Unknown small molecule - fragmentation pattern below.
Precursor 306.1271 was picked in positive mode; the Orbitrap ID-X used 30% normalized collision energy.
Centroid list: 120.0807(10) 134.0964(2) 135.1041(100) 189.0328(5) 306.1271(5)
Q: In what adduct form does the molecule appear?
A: [M+H]+
Q: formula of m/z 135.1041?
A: C9H13N+
Q: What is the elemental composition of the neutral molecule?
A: C15H19N3O2S
Q: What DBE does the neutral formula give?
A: 8
Q: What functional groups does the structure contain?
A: aniline nitrogen, sulfonamide, benzene ring, imidazole
Q: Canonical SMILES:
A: CCc1cccc(C)c1NS(=O)(=O)c1cnc2n1CCC2
